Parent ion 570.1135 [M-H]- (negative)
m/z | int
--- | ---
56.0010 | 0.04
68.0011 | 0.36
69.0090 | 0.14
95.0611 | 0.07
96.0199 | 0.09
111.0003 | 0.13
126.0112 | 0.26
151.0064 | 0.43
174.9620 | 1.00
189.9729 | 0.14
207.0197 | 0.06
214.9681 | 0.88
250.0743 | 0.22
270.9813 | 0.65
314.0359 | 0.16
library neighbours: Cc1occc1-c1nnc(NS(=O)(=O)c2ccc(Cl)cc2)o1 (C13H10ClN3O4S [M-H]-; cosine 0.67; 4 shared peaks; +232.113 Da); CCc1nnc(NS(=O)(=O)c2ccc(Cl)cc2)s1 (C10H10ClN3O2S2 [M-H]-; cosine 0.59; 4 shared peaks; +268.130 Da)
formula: C27H27Cl2N5O3S
rdbe: 16
smiles: CC(C)C(N=C(NS(=O)(=O)c1ccc(Cl)cc1)N1CC(c2ccccc2)C(c2ccc(Cl)cc2)=N1)C(N)=O
instrument: Orbitrap ID-X
collision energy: 60% (normalized)
